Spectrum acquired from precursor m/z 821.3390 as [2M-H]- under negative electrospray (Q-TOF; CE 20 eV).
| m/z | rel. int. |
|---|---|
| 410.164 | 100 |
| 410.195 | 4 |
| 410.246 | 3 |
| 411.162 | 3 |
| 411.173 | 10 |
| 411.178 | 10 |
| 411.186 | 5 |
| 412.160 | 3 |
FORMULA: C21H25N5O2S
